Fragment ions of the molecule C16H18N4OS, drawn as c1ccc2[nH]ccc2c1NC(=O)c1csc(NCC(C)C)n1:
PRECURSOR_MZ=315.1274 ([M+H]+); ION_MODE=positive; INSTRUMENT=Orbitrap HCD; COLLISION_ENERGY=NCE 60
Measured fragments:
Product m/z  Relative [%]  annotation
57.0696  100  C4H9+
71.9898  13
72.0804  3  C4H10N+
99.0007  16  C3H3N2S+
122.0835  7
155.0630  6  C7H11N2S+
201.0690  71
